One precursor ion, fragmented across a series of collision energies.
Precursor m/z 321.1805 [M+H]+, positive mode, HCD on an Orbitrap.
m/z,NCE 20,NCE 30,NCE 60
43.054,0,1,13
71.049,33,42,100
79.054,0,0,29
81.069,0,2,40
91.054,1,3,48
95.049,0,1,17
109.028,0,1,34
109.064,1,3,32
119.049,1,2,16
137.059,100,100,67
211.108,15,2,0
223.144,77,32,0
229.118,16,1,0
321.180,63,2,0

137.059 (C8H9O2+) is most intense at low collision energy but is overtaken by 71.049 (C4H7O+) at high collision energy.
fragments: 223.144 C12H19N2O2+, 211.108 C10H15N2O3+, 137.059 C8H9O2+, 119.049 C8H7O+, 109.064 C7H9O+, 109.028 C6H5O2+, 95.049 C6H7O+, 91.054 C7H7+
formula: C17H24N2O4
smiles: CC(C)c1ccoc1C(=O)N1CCN(C(=O)C2CCCO2)CC1
